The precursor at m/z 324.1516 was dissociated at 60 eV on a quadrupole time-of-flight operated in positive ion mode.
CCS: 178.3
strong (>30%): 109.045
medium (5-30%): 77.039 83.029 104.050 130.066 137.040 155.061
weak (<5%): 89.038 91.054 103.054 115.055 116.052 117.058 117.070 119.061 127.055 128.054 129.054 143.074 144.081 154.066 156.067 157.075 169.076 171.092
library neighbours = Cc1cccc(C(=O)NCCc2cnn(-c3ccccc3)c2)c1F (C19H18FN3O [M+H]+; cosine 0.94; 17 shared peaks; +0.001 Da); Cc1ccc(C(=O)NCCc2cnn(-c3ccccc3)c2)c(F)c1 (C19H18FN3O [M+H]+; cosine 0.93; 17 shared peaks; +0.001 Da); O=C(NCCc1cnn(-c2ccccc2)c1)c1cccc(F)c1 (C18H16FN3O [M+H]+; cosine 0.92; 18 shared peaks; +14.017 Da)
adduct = [M+H]+
neutral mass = 323.1434
candidate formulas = C16H19F2N3O2 (-0.6 ppm), C17H23FNO2P (-2.2 ppm), C19H18FN3O (+2.9 ppm), C11H17N9O3 (-3.4 ppm), C19H21N3S (-4.0 ppm); 36 CHNOPSFCl formulas within 10 ppm
formula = C19H18FN3O
fragments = 156.067 C10H8N2+, 144.081 C10H10N+, 137.040 C8H6FO+, 130.066 C9H8N+, 109.045 C7H6F+, 104.050 C7H6N+, 91.054 C7H7+, 77.039 C6H5+
groups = amide; benzene ring; pyrazole; aryl fluoride
smiles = Cc1ccc(C(=O)NCCc2cnn(-c3ccccc3)c2)cc1F
name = 3-fluoro-4-methyl-N-[2-(1-phenyl-1H-pyrazol-4-yl)ethyl]benzamide
